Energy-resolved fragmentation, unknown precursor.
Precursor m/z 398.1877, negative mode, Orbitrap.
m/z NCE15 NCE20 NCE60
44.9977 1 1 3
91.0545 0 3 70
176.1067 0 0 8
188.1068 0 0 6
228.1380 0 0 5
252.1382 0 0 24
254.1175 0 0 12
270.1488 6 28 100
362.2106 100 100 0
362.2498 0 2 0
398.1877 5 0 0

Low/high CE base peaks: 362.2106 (C24H28NO2-) / 270.1488 (C17H20NO2-).
ADDUCT: [M+Cl]-
FRAGMENTS: 362.2106 C24H28NO2-, 270.1488 C17H20NO2-, 254.1175 C16H16NO2-, 252.1382 C17H18NO-, 91.0545 C7H7-
FORMULA: C24H29NO2
CLASS: Quinolines and derivatives / Benzoquinolines
SMILES: CC1(C)CC(=O)C2=C(C1)NC1=C(C(=O)CC(C)(C)C1)C2Cc1ccccc1
NAME: 9-Benzyl-3,3,6,6-tetramethyl-3,4,6,7,9,10-hexahydro-1,8(2H,5H)-acridinedione
